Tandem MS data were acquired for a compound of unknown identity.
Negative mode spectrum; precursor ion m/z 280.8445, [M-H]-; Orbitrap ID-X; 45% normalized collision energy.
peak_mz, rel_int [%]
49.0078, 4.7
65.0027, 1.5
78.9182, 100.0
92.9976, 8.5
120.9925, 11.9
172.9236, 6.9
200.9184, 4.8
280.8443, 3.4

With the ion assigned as [M-H]-, the free molecule has mass 280.8445 + 1.0073 = 281.8518.
The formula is C6H4Br2O3 (-3.3 ppm, RDBE 4).
The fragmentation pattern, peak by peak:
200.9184 C6H2BrO3-, loss of hydrogen bromide (BrH)
172.9236 C5H2BrO2-, loss of CHBrO
120.9925 C6HO3-, loss of Br2H2
92.9976 C5HO2-, loss of CH2Br2O
78.9182 Br-, loss of C6H3BrO3; bromide
Substructures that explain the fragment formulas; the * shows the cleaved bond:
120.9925 *c1c(O)cc(O)c(*)c1O
What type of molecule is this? Phenols
We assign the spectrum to 2,4-dibromobenzene-1,3,5-triol, formula C6H4Br2O3, SMILES c1(O)c(Br)c(O)cc(O)c1Br.
Similar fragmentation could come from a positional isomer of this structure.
